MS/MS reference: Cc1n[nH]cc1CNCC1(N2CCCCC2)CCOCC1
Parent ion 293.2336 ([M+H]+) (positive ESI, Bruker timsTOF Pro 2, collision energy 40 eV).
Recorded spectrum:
(182.1547 : 26),(114.0921 : 6),(97.0656 : 32),(95.0612 : 100),(86.0972 : 20),(84.0815 : 2),(79.0551 : 4),(67.0552 : 4)
Collision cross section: 169.2
